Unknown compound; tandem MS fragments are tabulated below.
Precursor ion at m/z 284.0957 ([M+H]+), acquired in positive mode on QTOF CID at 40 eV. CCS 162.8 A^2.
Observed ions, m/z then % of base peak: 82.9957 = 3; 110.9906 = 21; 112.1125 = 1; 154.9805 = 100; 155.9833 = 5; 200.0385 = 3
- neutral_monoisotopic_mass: 283.0878
- Precursor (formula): C13H18NO4S+
- Top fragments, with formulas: 154.9805 C6H3O3S+; 110.9906 C5H3OS+
- Interpret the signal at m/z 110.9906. C5H3OS+
- Name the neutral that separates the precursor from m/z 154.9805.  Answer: C7H15NO
- Composition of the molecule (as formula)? C13H17NO4S
- How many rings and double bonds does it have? 6
- Substructure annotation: carboxylic acid; amide; thiophene
- Putative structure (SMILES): CCN(CC1CCCO1)C(=O)c1ccc(C(=O)O)s1
- What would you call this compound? 5-{ethyl[(oxolan-2-yl)methyl]carbamoyl}thiophene-2-carboxylic acid
